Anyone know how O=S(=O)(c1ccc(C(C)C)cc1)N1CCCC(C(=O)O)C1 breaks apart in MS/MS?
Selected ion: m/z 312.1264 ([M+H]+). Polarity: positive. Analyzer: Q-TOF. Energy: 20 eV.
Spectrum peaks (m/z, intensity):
266.1214 (1.00);
294.1168 (0.17);
212.0752 (0.12);
183.0482 (0.09);
312.1266 (0.04);
119.0864 (0.02)
